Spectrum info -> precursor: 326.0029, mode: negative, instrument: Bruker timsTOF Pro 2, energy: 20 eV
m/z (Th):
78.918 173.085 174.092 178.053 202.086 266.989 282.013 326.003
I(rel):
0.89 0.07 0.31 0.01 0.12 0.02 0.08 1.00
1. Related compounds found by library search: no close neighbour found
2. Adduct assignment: [M-H]-
3. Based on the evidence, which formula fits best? C13H14BrNO4
4. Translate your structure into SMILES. COc1ccc(CNC(=O)C2(C(=O)O)CC2)cc1Br
